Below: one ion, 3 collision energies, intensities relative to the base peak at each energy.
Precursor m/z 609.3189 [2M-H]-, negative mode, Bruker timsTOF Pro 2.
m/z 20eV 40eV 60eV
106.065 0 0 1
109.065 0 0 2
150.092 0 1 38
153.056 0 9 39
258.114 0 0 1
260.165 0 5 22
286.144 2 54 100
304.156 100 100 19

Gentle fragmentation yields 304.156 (C17H22NO4-) as the main ion, while stronger fragmentation makes 286.144 (C17H20NO3-) the main ion.
Q: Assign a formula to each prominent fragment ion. 304.156 C17H22NO4-, 286.144 C17H20NO3-, 260.165 C16H22NO2-, 153.056 C8H9O3-, 150.092 C9H12NO-. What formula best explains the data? C17H23NO4. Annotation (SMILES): O=C(Nc1cccc(COCC)c1)C1CCC(C(=O)O)CC1.
